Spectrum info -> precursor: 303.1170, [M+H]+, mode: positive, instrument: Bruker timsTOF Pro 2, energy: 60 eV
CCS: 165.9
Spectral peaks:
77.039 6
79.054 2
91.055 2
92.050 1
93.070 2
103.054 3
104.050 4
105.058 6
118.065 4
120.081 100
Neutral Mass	302.1089
Precursor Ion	C16H19N2O2S+
Fragments	120.081 C8H10N+, 105.058 C7H7N+, 77.039 C6H5+
Formula	C16H18N2O2S
Rdbe	9
Groups	aniline nitrogen, sulfonamide, benzene ring, piperazine
Name	1-(benzenesulfonyl)-4-phenylpiperazine
Smiles	O=S(=O)(c1ccccc1)N1CCN(c2ccccc2)CC1
